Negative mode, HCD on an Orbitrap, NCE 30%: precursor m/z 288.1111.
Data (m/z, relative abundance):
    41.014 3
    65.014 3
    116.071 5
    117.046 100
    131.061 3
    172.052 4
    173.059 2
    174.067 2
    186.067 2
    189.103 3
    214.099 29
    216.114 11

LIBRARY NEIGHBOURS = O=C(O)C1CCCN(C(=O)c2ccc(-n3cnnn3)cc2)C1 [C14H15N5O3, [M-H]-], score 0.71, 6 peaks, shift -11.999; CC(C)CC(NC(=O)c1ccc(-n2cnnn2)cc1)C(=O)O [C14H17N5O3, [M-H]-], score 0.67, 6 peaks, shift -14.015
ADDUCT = [M-H]-
CANDIDATE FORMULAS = C8H18F3N5OS (-0.1 ppm), C13H15N5O3 (+3.1 ppm), C12H20ClN3O3 (-3.3 ppm), C7H17F2N5O5 (-4.8 ppm); 12 CHNOPSFCl formulas within 5 ppm
FORMULA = C13H15N5O3
SMILES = CCCN(CC(=O)O)C(=O)c1ccc(-n2cnnn2)cc1
